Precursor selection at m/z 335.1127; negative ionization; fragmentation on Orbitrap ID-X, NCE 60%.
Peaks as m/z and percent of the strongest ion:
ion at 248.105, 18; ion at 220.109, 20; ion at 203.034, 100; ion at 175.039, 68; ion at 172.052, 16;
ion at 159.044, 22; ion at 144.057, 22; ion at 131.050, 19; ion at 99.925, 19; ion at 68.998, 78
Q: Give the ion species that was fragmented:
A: [M-H]-
Q: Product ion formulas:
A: 248.105 C14H16O4-; 220.109 C13H16O3-; 203.034 C11H7O4-; 175.039 C10H7O3-; 172.052 C11H8O2-; 159.044 C10H7O2-
Q: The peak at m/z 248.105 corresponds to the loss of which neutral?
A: C3H3O3
Q: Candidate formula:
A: C17H20O7
Q: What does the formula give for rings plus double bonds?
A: 8
Q: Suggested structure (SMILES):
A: COCCOCCc1c(C)c2cc(OC)c(O)c(C=O)c2oc1=O
